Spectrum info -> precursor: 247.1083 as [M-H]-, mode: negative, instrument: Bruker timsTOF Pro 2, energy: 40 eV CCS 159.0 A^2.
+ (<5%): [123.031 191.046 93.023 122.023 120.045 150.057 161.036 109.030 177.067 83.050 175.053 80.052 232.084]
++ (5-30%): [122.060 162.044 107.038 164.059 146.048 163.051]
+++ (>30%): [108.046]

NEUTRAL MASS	248.1161
PRECURSOR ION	C13H15N2O3-
FRAGMENTS	162.044 C8H6N2O2-, 122.060 C7H8NO-, 108.046 C6H6NO-
FORMULA	C13H16N2O3
SMILES	C1CC1C1(O)CN(C(=O)c2cc(C)cc(O)n2)C1
